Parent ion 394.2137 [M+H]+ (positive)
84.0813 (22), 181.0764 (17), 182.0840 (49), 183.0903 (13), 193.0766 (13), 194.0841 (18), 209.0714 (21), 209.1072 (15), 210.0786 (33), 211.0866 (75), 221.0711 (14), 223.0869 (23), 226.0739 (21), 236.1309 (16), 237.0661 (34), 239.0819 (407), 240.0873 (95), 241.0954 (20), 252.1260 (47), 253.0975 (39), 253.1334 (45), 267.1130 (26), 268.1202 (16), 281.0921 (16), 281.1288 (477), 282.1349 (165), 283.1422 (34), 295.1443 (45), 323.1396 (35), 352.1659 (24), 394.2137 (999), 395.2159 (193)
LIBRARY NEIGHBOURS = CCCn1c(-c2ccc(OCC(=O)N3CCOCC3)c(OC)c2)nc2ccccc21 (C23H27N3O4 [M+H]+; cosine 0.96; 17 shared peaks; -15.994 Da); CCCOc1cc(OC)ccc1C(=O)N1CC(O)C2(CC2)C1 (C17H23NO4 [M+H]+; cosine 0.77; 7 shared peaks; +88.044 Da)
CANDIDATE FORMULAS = C14H32N7O2PS (-2.9 ppm), C23H27N3O3 (+3.0 ppm), C18H25F2N7O (-6.2 ppm), C16H24FN9O2 (+6.9 ppm), C23H30ClF2N (+7.5 ppm); 60 CHNOPSFCl formulas within 10 ppm
FORMULA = C23H27N3O3
FRAGMENTS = 281.1288 C17H17N2O2+, 253.1334 C16H17N2O+, 252.1260 C16H16N2O+, 239.0819 C14H11N2O2+, 211.0866 C13H11N2O+
SMILES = c1(OCC(=O)N2CCCC2)ccc(-c2nc3ccccc3n2CCC)cc1OC
INSTRUMENT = Bruker timsTOF Pro 2
COLLISION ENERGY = stepped 20/40/60 eV
CCS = 204.4
